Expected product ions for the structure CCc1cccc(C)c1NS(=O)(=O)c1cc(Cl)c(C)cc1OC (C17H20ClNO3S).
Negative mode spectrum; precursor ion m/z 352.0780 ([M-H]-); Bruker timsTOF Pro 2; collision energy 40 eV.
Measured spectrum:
125.016	100	C7H6Cl-
155.998	43
155.028	39	C8H8ClO-
352.075	28	C17H19ClNO3S-
134.097	26	C9H12N-
140.003	24	C7H5ClO-
218.988	19	C8H8ClO3S-
CCS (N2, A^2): 177.7
